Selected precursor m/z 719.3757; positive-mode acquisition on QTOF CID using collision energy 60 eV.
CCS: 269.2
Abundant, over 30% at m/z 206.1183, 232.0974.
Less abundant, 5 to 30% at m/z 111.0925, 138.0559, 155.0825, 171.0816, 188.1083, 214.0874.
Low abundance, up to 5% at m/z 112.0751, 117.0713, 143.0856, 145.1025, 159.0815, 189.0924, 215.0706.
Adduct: [2M+H]+
Formula: C19H25N3O4
Smiles: NC(=O)C1CCC(NC(=O)N2CCC(c3ccccc3C(=O)O)CC2)C1
Name: rac-2-(1-{[(1R,3S)-3-carbamoylcyclopentyl]carbamoyl}piperidin-4-yl)benzoic acid
